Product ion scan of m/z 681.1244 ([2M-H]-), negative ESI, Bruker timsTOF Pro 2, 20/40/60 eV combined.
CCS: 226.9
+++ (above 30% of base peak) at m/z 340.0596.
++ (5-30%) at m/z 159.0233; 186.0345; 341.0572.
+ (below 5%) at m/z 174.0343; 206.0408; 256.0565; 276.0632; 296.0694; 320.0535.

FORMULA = C11H14F3N3O4S
RDBE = 5
SMILES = Cc1nc(S(=O)(=O)N2CC(C(=O)O)C(C(F)(F)F)C2)cn1C
